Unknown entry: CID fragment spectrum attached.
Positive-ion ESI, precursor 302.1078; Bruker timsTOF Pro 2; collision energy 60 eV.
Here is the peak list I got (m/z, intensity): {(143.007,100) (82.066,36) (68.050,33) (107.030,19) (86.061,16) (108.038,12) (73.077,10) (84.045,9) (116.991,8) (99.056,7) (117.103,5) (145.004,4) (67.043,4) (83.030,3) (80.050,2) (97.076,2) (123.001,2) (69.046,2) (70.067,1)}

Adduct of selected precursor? [M+H]+
Chemical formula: C13H17ClFN3O2
Which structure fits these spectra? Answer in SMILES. CN(C(=O)NCc1c(F)cccc1Cl)C1CNCC1O
